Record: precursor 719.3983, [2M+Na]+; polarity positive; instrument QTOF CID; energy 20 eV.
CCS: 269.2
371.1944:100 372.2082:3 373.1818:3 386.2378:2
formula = C19H28N2O4
